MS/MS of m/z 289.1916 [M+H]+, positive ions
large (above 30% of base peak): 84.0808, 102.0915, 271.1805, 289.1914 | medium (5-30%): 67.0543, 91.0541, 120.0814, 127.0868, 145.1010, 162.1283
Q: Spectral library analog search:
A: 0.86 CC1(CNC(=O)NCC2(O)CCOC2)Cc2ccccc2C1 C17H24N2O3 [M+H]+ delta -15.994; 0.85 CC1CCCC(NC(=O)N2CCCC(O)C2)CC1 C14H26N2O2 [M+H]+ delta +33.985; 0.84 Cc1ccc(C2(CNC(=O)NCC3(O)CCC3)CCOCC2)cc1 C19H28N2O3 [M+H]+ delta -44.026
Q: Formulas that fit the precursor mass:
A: C10H24N8S (-0.5 ppm), C17H24N2O2 (+1.9 ppm), C16H29ClO2 (-4.5 ppm); 10 CHNOPSFCl formulas within 10 ppm
Q: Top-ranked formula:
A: C17H24N2O2
Q: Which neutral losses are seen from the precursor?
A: H2O (water) to 271.1805
Q: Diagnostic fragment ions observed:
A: 91.0541 = benzyl/tropylium
Q: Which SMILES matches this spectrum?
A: O=C(NCC1(O)CCC1)NC(Cc1ccccc1)C1CC1
Q: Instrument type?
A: Bruker timsTOF Pro 2
Q: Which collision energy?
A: 20 eV
Q: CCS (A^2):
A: 167.1
